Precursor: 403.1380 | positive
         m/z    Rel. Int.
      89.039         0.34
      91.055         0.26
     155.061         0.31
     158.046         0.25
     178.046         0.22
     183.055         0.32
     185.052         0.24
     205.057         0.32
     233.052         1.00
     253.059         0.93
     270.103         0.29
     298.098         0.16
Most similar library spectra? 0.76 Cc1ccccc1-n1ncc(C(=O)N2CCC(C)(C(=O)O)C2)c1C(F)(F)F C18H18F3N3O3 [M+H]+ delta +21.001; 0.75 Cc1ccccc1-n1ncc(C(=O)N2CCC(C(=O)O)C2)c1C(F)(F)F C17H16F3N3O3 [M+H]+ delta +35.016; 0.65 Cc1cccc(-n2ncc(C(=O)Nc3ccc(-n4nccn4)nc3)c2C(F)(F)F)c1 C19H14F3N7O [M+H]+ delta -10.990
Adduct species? [M+H]+
Possible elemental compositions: C20H17F3N4O2 (+0.9 ppm), C17H33Cl2O2PS (-2.2 ppm), C17H23F5O3S (+4.8 ppm), C20H23ClN4OS (+6.5 ppm); 168 CHNOPSFCl formulas within 10 ppm
Neutral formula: C20H17F3N4O2
Q: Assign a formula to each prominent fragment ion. 253.059 C12H8F3N2O+, 233.052 C12H7F2N2O+, 205.057 C11H7F2N2+, 183.055 C11H7N2O+, 89.039 C7H5+
Diagnostic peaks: 91.055 = benzyl/tropylium
Groups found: amide, benzene ring, pyrazole, trifluoromethyl
Can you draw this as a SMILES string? Cc1ccccc1-n1ncc(C(=O)Nc2ccc(CC(N)=O)cc2)c1C(F)(F)F
Record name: N-[4-(carbamoylmethyl)phenyl]-1-(2-methylphenyl)-5-(trifluoromethyl)-1H-pyrazole-4-carboxamide
MS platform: Bruker timsTOF Pro 2
Energy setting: 60 eV
CCS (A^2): 195.6
